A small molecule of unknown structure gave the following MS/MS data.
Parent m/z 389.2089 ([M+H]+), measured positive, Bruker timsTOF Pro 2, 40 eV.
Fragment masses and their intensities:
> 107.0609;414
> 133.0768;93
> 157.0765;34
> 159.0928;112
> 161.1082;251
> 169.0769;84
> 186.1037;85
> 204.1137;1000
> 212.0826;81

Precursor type [M+H]+; M(neutral) = 389.2089 - 1.0073 = 388.2016 Da.
Considering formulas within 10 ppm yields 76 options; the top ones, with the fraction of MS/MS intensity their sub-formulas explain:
C22H24N6O +1.2 ppm, 100%
C19H25FN6O2 -1.7 ppm, 100%
C20H29N4O2P -3.1 ppm, 100%
Rather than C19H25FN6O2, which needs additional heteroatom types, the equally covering C22H24N6O is selected (+1.2 ppm, RDBE 14).
Subformula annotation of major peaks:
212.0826 C12H10N3O+, loss of C10H15N3
204.1137 C11H14N3O+, loss of C11H11N3
186.1037 C11H12N3+, loss of C11H13N3O
169.0769 C11H9N2+, loss of C11H16N4O
161.1082 C10H13N2+, loss of C12H12N4O
159.0928 C10H11N2+, loss of C12H14N4O
157.0765 C10H9N2+, loss of C12H16N4O
133.0768 C8H9N2+, loss of C14H16N4O
107.0609 C6H7N2+, loss of C16H18N4O
Substructure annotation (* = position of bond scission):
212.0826 *C(=O)N1Cc2cnn(-c3ccccc3)c2C1
204.1137 *C(=O)NC1CCN(c2ccccn2)CC1
186.1037 *N1Cc2cnn(-c3ccccc3)c2C1
169.0769 *Cc1cnn(-c2ccccc2)c1C*
Compound: O=C(NC1CCN(c2ccccn2)CC1)N1Cc2cnn(-c3ccccc3)c2C1; Formula: C22H24N6O
